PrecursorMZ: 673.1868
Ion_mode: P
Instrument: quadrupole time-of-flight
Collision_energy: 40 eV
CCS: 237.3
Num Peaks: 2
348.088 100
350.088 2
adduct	[2M+Na]+
neutral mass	325.0984
formula	C15H19NO5S
fragments	348.088 C15H19NNaO5S+
